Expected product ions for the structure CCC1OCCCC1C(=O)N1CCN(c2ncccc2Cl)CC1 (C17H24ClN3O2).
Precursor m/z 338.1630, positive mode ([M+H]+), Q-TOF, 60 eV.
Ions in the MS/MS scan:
155.0380 100 C7H8ClN2+
111.9957 20 C5H3ClN+
128.0270 12
153.0218 12 C7H6ClN2+
119.0612 11 C7H7N2+
182.0494 10 C8H9ClN3+
95.0862 9 C7H11+
129.0221 8 C5H6ClN2+
181.0531 6 C9H10ClN2+
154.0174 4
166.0296 3
71.0505 3 C4H7O+
93.0706 3 C7H9+
141.0220 2 C6H6ClN2+
113.0964 2 C7H13O+
139.0061 2 C6H4ClN2+
CCS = 179.7
